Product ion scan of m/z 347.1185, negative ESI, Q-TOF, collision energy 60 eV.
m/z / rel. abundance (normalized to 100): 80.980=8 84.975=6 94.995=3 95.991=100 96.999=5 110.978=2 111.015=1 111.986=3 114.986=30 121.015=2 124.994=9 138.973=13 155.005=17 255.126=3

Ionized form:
[M-H]-
Elemental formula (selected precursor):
C16H19N4O3S-
Determine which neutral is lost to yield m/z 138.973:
C11H18N3O
Which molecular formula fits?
C16H20N4O3S
Enter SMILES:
COC(=O)c1csc(NC(=O)N2CCC(c3ccnn3C)CC2)c1
